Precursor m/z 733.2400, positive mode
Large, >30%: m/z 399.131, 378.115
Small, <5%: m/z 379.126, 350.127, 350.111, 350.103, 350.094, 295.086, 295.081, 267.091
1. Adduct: [2M+Na]+
2. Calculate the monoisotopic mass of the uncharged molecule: 355.1256
3. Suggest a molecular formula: C15H16F3N5O2
4. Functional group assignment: amide, benzene ring, morpholine, trifluoromethyl
5. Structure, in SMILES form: CC1COC(c2cccc(C(F)(F)F)c2)CN1C(=O)Cn1cnnn1
6. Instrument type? Bruker timsTOF Pro 2
7. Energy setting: 40 eV
8. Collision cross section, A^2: 245.3
